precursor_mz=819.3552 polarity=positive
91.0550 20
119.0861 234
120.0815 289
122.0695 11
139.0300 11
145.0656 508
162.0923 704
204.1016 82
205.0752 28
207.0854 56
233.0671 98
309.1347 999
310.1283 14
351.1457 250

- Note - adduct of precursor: [2M+H]+
- Proposed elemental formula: C21H23N5O4
- Major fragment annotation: 309.1347 C17H17N4O2+; 162.0923 C10H12NO+; 145.0656 C10H9O+
- Name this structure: N-{1,3-dimethyl-2,4-dioxo-1H,2H,3H,4H-pyrido[2,3-d]pyrimidin-6-yl}-3-acetamido-3-(4-methylphenyl)propanamide
- Candidate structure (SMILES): CC(=O)NC(CC(=O)Nc1cnc2c(c1)c(=O)n(C)c(=O)n2C)c1ccc(C)cc1
- Which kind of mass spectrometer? Bruker timsTOF Pro 2
- CE: 60 eV
- CCS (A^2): 282.2
